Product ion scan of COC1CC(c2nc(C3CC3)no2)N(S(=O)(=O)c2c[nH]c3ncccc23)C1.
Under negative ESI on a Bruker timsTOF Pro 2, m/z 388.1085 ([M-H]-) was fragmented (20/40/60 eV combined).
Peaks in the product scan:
ABUNDANT (over 30%): 388.108 [C17H18N5O4S-] / 117.045 [C7H5N2-] / 116.037
LESS ABUNDANT (5 to 30%): 180.000 / 132.032 / 278.060 [C12H12N3O3S-]
LOW ABUNDANCE (up to 5%): 115.030 [C7H3N2-] / 246.035 [C11H8N3O2S-]
